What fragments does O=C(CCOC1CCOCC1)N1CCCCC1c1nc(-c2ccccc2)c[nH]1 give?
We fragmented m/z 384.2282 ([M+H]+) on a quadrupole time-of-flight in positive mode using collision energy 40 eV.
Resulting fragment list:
70.065:11 84.081:37 85.065:4 138.091:3 145.076:80 156.102:4 157.076:5 159.092:65 183.092:6 211.124:100 213.102:7 228.150:39 240.150:14 264.151:7 265.165:4 270.160:9 282.161:71 300.171:35 312.171:7 384.229:23
CCS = 193.0
